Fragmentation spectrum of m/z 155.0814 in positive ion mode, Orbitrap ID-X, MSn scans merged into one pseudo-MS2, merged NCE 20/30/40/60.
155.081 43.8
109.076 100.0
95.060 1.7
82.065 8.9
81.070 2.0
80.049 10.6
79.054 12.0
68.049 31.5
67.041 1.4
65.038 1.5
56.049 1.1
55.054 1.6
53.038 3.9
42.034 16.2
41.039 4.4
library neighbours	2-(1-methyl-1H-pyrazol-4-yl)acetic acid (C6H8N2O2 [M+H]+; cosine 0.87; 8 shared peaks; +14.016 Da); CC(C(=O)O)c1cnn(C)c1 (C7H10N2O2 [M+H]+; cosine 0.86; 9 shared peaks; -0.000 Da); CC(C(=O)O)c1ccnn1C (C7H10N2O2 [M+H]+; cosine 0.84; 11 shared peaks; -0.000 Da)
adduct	[M+H]+
formula	C7H10N2O2
fragments	109.076 C6H9N2+, 80.049 C5H6N+
neutral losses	CH2O2 (formic acid (or H2O + CO)) to 109.076
smiles	Cc1cc(C)n(CC(=O)O)n1
